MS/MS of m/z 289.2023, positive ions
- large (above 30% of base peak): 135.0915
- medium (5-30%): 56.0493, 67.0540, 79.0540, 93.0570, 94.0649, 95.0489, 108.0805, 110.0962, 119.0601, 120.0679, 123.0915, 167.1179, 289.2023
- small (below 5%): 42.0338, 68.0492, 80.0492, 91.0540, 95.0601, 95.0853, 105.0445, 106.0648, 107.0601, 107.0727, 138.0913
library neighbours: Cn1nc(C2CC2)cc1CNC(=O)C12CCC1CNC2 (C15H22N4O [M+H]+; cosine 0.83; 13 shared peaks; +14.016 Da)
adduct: [M+H]+
formula: C16H24N4O
fragments: 167.1179 C9H15N2O+; 135.0915 C8H11N2+; 110.0962 C7H12N+; 108.0805 C7H10N+; 94.0649 C6H8N+
groups: amide; secondary amine; pyrazole
smiles: Cn1ncc(C2CC2)c1CNC(=O)C1NCC12CCCC2
instrument: Orbitrap ID-X, MSn scans merged into one pseudo-MS2
collision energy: merged NCE 20/30/40/60
